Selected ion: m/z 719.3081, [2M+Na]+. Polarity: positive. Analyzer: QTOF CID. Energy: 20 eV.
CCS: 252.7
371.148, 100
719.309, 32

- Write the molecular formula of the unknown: C20H20N4O2
- Fragmentation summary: 371.148 C20H20N4NaO2+
